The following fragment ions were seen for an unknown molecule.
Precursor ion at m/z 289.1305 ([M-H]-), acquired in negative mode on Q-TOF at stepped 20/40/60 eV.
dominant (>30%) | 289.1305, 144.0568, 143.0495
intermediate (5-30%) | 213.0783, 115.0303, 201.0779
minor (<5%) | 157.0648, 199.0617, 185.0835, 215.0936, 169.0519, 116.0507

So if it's [M-H]-, the molecule itself is 289.1305 + 1.0073 = 290.1378 Da.
Even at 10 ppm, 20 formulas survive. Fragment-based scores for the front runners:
C14H18N4O3 -0.4 ppm, 100%
C14H21ClF2N2 +5.7 ppm, 73%
C10H14N10O +8.9 ppm, 100%
C12H15FN8 -8.9 ppm, 100%
C14H18F4N2 -9.8 ppm, 95%
C10H14N10O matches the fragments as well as C14H18N4O3; still, the formula is C14H18N4O3 (-0.4 ppm, RDBE 8).
Which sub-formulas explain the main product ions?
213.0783 C11H9N4O-, loss of C3H8O2
201.0779 C10H9N4O-, loss of C4H8O2
199.0617 C10H7N4O-, loss of C4H10O2
185.0835 C10H9N4-, loss of C4H8O3
144.0568 C8H6N3-, loss of C6H11NO3
Pieces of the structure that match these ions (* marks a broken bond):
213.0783 *CN(C)C(=O)c1ccc(-c2ncn[nH]2)cc1
201.0779 *N(C)C(=O)c1ccc(-c2ncn[nH]2)cc1
199.0617 *N(C)C(=O)c1ccc(-c2ncn[nH]2)cc1
144.0568 *c1ccc(-c2ncn[nH]2)cc1
Everything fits COCC(O)CN(C)C(=O)c1ccc(-c2ncn[nH]2)cc1, a C14H18N4O3 molecule.
